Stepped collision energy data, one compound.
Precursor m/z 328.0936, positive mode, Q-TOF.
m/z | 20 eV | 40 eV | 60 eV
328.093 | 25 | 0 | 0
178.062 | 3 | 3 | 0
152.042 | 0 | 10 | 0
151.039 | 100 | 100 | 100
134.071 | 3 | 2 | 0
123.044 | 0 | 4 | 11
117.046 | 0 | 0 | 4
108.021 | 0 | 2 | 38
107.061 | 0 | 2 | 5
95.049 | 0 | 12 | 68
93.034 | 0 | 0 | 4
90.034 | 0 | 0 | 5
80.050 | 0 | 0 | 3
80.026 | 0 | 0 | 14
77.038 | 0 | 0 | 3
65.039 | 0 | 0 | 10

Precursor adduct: [M+H]+. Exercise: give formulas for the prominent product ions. 151.039 C8H7O3+, 123.044 C7H7O2+, 95.049 C6H7O+. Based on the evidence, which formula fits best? C16H13N3O5. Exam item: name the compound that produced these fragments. 2-hydroxy-4-methoxy-N-[3-(5-oxo-4,5-dihydro-1,2,4-oxadiazol-3-yl)phenyl]benzamide. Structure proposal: c1(NC(=O)c2ccc(OC)cc2O)cccc(-c2noc(=O)[nH]2)c1.
